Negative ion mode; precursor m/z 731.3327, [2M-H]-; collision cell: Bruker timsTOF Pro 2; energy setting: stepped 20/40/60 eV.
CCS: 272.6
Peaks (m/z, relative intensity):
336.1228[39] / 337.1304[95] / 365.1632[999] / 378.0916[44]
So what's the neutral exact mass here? 366.1692. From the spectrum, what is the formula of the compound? C20H22N4O3. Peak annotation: 365.1632 C20H21N4O3-; 337.1304 C18H17N4O3-. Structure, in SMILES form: CCOc1ccc(C(=O)Nc2ccc3nnc(C4CCC4)n3c2)cc1OC.
